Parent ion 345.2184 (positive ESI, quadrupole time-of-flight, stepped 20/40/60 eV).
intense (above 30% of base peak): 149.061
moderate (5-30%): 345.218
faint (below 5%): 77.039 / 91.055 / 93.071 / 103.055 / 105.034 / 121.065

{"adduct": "[M+H]+", "neutral_mass": "344.2100", "candidate_formulas": "C11H30FN6O3P (+3.0 ppm), C20H28N2O3 (+3.3 ppm), C13H25FN8O2 (+7.8 ppm), C17H29F5O (-7.9 ppm); 26 CHNOPSFCl formulas within 10 ppm", "formula": "C20H28N2O3", "name": "1-cyclopropanecarbonyl-N-[(2,3-dihydro-1,4-benzodioxin-5-yl)methyl]-3-ethylpiperidin-4-amine", "smiles": "CCC1CN(C(=O)C2CC2)CCC1NCc1cccc2c1OCCO2"}
